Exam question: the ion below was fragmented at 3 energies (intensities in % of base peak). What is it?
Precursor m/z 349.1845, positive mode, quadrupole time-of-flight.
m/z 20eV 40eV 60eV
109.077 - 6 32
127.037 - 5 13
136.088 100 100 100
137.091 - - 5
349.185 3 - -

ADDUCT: [M+H]+
FORMULA: C18H22F2N4O
SMILES: CCCN(Cc1ccc(F)cc1F)C(=O)C1NCCc2c1cnn2C
